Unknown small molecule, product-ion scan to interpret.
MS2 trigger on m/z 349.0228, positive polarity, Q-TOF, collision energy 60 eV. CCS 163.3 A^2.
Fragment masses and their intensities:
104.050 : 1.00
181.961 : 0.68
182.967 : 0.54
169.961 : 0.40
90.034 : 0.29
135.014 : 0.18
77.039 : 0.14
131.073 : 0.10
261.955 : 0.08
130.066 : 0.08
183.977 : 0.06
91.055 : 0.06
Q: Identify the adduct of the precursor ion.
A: [M+H]+
Q: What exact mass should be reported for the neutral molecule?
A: 348.0143
Q: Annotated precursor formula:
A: C12H18BrN2O3S+
Q: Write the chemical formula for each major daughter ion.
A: 261.955 C8H9BrNO2S+; 183.977 C7H7BrN+; 181.961 C7H5BrN+; 169.961 C6H5BrN+; 135.014 C7H5NS+; 77.039 C6H5+
Q: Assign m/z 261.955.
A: C8H9BrNO2S+
Q: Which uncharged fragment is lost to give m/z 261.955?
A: C4H9NO
Q: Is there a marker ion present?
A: 77.039 = phenyl
Q: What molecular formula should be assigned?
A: C12H17BrN2O3S
Q: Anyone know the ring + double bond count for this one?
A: 5
Q: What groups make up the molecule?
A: amide; sulfone; aniline nitrogen; benzene ring; aryl bromide
Q: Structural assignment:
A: CC(C)(CNc1c(Br)cccc1S(C)(=O)=O)C(N)=O
